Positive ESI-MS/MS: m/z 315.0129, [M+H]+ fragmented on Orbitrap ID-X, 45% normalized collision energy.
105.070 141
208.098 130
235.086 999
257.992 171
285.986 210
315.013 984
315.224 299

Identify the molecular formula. C15H11BrN2O. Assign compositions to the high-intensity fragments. 235.086 C15H11N2O+. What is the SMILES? Cn1nc(-c2ccc(Br)cc2)c2ccccc2c1=O. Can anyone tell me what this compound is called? 4-(4-bromophenyl)-2-methyl-1(2H)-phthalazinone.
